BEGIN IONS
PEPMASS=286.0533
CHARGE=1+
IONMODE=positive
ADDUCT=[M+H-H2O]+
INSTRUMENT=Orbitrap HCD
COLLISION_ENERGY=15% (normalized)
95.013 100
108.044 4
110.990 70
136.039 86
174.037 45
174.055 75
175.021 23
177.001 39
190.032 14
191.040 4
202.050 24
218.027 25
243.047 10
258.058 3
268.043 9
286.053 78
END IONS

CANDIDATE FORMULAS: C15H13NO4S (+0.2 ppm), C10H11ClF5N3 (+1.4 ppm), C8H10F5N5S (-3.7 ppm), C16H14FNS2 (+4.7 ppm); 28 CHNOPSFCl formulas within 5 ppm
FORMULA: C15H13NO4S
FRAGMENTS: 177.001 C9H5O2S+; 174.055 C10H8NO2+; 174.037 C10H8NS+; 136.039 C7H6NO2+; 95.013 C5H3O2+
SMILES: O=C(NCC(O)c1ccc(-c2cccs2)o1)c1ccco1
